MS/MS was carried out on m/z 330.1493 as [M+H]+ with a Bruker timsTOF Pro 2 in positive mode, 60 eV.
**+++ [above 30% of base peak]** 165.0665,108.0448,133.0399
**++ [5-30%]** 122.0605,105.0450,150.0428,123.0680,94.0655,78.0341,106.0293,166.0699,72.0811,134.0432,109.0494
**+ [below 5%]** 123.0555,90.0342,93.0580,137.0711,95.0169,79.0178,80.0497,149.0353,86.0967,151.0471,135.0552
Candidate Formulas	C16H25Cl2N3 (-1.6 ppm), C14H23N3O4S (+3.3 ppm), C20H18F3N (+8.8 ppm), C18H15N7 (+9.5 ppm); 48 CHNOPSFCl formulas within 10 ppm
Formula	C14H23N3O4S
Smiles	CCN(C(=O)NCc1ccc(OC)nc1)C(C)CS(C)(=O)=O
